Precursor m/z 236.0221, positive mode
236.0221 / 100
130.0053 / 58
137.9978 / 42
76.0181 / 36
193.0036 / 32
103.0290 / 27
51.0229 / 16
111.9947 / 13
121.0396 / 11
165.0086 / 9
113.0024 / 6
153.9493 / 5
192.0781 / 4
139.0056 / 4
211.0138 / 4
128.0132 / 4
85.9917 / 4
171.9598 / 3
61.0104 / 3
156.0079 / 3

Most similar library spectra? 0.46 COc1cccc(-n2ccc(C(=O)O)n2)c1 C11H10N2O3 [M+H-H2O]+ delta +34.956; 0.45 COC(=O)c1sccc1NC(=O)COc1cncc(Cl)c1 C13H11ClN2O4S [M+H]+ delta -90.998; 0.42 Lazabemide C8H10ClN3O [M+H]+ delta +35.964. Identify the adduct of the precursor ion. [M+H-H2O]+. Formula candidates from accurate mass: C10H8ClN3O3 (-0.1 ppm), C8H4FN5O4 (+2.6 ppm), C6H9FN3O5P (-3.9 ppm); 14 CHNOPSFCl formulas within 5 ppm. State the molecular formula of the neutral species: C10H8ClN3O3. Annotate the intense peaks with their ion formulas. 211.0138 C8H6ClN3O2+, 193.0036 C8H4ClN3O+, 111.9947 C5H3ClN+, 76.0181 C5H2N+. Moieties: carboxylic acid, methoxy, pyridine, pyrazole, aryl chloride. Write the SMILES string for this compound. COc1cc(C(=O)O)n(-c2ncccc2Cl)n1. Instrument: Orbitrap ID-X, MSn scans merged into one pseudo-MS2. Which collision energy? merged NCE 20/40/45/60.
